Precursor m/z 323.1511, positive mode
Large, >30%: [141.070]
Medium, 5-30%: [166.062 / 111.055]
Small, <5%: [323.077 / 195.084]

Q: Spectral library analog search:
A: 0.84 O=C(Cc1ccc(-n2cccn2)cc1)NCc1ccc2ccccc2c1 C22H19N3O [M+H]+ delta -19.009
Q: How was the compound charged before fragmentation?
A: [M+H]+
Q: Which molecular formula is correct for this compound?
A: C18H18N4O2
Q: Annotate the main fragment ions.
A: 166.062 C7H8N3O2+; 141.070 C11H9+; 111.055 C5H7N2O+
Q: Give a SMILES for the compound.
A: Cc1noc(C2CN(C(=O)NCc3cccc4ccccc34)C2)n1
Q: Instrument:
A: Bruker timsTOF Pro 2
Q: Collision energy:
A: 20 eV
Q: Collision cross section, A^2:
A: 255.2
